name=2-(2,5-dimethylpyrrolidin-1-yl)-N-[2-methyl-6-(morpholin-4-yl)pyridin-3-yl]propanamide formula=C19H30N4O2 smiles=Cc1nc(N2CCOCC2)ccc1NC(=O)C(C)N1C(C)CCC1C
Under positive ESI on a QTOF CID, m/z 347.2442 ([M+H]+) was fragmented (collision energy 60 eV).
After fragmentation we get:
70.066 = 2 (C4H8N+)
83.086 = 9 (C6H11+)
121.077 = 2 (C7H9N2+)
126.128 = 100 (C8H16N+)
133.077 = 5 (C8H9N2+)
148.064 = 4 (C8H8N2O+)
148.088 = 4 (C8H10N3+)
149.096 = 2
150.103 = 3 (C8H12N3+)
161.072 = 7 (C9H9N2O+)
174.103 = 3 (C10H12N3+)
176.083 = 3 (C9H10N3O+)
176.118 = 3 (C10H14N3+)
187.076 = 3
188.083 = 5 (C10H10N3O+)
189.090 = 5
190.099 = 4 (C10H12N3O+)
192.114 = 3 (C10H14N3O+)
202.098 = 14 (C11H12N3O+)
204.114 = 6 (C11H14N3O+)
CCS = 193.1
